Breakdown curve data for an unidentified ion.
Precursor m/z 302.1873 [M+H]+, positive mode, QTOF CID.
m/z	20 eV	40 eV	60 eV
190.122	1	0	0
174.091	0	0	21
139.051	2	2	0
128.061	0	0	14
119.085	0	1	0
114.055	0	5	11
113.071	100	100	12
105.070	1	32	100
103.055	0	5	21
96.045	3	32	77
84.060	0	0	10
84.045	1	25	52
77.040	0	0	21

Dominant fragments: 174.091 C11H12NO+; 128.061 C10H8+; 113.071 C5H9N2O+; 96.045 C5H6NO+; 84.045 C4H6NO+; 77.040 C6H5+
Empirical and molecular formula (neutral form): C17H23N3O2
Structure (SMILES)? Cc1cccc(C(C)(C)CNC(=O)NCc2cc(C)on2)c1
Assigned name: 3-[(5-methyl-1,2-oxazol-3-yl)methyl]-1-[2-methyl-2-(3-methylphenyl)propyl]urea
